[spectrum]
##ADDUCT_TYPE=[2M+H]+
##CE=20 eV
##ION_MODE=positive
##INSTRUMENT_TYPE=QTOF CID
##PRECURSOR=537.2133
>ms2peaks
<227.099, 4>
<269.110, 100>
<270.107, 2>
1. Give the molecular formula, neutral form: C13H14F2N2O2
2. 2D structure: CC(=O)N1CCN(C(=O)c2ccc(F)cc2F)CC1
